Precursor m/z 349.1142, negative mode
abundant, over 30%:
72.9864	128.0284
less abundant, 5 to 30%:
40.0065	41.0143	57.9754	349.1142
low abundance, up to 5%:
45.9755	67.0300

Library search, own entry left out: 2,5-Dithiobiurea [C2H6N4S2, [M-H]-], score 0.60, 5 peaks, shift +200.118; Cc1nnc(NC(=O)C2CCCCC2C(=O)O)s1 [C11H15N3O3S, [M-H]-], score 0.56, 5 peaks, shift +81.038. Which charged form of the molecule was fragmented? [M-H]-. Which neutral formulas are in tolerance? C16H19FN4O2S (+0.6 ppm), C15H26O5S2 (-2.0 ppm), C13H23ClF4N2S (+2.3 ppm), C9H16F2N10OS (+5.0 ppm); 44 CHNOPSFCl formulas within 5 ppm. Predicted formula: C16H19FN4O2S. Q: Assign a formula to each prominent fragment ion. 128.0284 C4H6N3S-; 41.0143 CHN2-; 40.0065 CN2-. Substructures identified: urea, benzene ring, aryl fluoride. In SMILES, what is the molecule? CCc1nnc(NC(=O)NC2(c3ccc(F)cc3)CCOCC2)s1. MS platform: Orbitrap ID-X, MSn scans merged into one pseudo-MS2. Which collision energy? stepped or merged NCE 20/30/40/60.
